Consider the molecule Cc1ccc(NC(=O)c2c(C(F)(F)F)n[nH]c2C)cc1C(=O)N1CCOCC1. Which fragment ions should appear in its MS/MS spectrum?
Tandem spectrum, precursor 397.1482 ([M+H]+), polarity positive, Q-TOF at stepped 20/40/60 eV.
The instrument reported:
m/z  height (%)  label
70.029  3  C3H4NO+
77.039  4  C6H5+
79.054  6
106.066  15  C7H8N+
107.050  4
114.055  3  C5H8NO2+
132.045  5
177.028  65  C6H4F3N2O+
242.073  3
262.079  5  C13H10F2N3O+
282.085  25  C13H11F3N3O+
290.074  7
310.080  100  C14H11F3N3O2+
377.142  3  C18H19F2N4O3+
397.149  61  C18H20F3N4O3+
